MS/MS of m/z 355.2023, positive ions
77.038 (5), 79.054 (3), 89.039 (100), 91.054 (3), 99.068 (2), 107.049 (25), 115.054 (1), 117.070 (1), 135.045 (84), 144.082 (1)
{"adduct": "[M+H]+", "formula": "C21H26N2O3", "rdbe": "10", "smiles": "CN(CC1OCCN(C)C1c1ccccc1)C(=O)c1cccc(CO)c1", "instrument": "Bruker timsTOF Pro 2", "collision_energy": "60 eV", "ccs": "190.5"}
